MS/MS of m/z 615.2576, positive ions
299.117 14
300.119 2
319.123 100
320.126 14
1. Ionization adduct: [2M+Na]+
2. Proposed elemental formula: C15H18F2N2O2
3. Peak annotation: 299.117 C15H17FN2NaO2+
4. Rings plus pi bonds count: 7
5. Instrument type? Bruker timsTOF Pro 2
6. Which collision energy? 40 eV
7. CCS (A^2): 229.2
